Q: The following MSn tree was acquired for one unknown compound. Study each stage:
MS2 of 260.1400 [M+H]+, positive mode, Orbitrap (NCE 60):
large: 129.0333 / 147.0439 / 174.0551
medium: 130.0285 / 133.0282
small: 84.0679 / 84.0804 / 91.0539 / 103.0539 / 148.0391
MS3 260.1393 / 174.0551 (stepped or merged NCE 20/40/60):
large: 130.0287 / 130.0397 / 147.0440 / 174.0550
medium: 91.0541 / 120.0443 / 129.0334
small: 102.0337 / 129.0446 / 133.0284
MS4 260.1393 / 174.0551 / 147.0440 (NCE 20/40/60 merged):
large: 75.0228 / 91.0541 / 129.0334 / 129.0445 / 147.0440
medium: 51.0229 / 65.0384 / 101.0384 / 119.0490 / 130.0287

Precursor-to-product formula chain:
C14H18N3O2+, minus C4H10N2 gives C10H8NO2+, minus CHN gives C9H7O2+
Q: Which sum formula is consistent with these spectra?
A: C14H17N3O2
Q: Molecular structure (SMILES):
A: O=C1c2ccccc2C(=O)N1CCN1CCNCC1
